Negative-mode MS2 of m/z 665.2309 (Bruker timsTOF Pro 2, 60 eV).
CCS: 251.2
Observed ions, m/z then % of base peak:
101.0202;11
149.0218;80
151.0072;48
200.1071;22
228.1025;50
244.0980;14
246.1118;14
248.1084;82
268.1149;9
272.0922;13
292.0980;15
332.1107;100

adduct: [2M-H]-
formula: C15H18F3NO4
fragments: 268.1149 C14H16F2NO2-; 244.0980 C14H14NO3-; 228.1025 C14H14NO2-; 151.0072 C7H2FNO2-; 149.0218 C6H4F3O-; 101.0202 C5H3F2-
smiles: Cc1occ(C(F)(F)F)c1C(=O)N1CCCC(CC(=O)O)CC1
